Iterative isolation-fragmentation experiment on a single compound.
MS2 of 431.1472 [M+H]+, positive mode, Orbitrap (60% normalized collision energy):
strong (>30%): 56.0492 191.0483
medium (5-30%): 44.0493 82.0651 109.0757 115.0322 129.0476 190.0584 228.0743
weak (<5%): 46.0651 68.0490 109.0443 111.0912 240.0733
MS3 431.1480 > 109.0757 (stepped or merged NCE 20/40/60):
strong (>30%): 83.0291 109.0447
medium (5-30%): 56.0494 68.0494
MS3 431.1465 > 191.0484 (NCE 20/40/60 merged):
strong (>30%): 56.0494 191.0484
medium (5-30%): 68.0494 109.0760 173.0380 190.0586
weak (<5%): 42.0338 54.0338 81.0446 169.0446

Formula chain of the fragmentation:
C17H22F3N6O2S+ -(C11H13F3N4O2S)-> C6H9N2+
Formula	C17H21F3N6O2S
Smiles	CCn1cc(S(=O)(=O)N2CC3CN(c4nccc(C(F)(F)F)n4)CC3C2)nc1C
